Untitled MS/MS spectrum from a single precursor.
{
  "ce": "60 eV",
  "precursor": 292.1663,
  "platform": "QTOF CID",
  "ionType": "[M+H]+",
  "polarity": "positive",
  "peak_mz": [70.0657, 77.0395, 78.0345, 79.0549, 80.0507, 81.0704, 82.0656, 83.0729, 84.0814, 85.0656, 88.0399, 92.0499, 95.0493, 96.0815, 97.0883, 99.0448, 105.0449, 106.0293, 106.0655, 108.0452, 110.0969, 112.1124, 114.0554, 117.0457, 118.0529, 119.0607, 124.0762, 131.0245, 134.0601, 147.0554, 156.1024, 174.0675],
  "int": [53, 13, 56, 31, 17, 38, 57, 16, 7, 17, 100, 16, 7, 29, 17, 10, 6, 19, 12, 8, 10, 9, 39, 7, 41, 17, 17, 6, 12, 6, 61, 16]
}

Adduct [M+H]+ -> M = 292.1663 - 1.0073 = 291.1590 Da
At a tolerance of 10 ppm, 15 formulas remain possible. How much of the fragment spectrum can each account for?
C12H22FN3O4 -1.4 ppm, 73%
C15H21N3O3 +2.5 ppm, 98%
C9H22N7O2P +6.1 ppm, 88%
C8H18FN9O2 +7.8 ppm, 90%
Top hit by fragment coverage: C15H21N3O3 [+2.5 ppm, RDBE 7]
The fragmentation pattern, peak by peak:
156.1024 C8H14NO2+, loss of C7H8N2O
118.0529 C7H6N2+, loss of C8H16NO3
106.0293 C6H4NO+, loss of C9H18N2O2
96.0815 C6H10N+, loss of C9H12N2O3
82.0656 C5H8N+, loss of C10H14N2O3
81.0704 C6H9+, loss of C9H13N3O3
79.0549 C6H7+, loss of C9H15N3O3
78.0345 C5H4N+, loss of C10H18N2O3
70.0657 C4H8N+, loss of C11H14N2O3
Substructures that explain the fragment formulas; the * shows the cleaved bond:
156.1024 *C(=O)N1CCC(C)(OC)CC1
96.0815 *N1CCC(*)(C)CC1
78.0345 *c1ccc(*)nc1
ID: CNC(=O)c1ccc(C(=O)N2CCC(C)(OC)CC2)cn1  FORMULA: C15H21N3O3
